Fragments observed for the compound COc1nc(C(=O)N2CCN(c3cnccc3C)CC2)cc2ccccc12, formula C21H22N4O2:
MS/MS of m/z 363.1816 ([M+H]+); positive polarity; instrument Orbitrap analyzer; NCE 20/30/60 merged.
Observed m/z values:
INTENSE: 143.0365; 176.0707; 204.0657. MODERATE: 158.0600; 363.1810. FAINT: 131.0491; 229.0974; 320.1394.
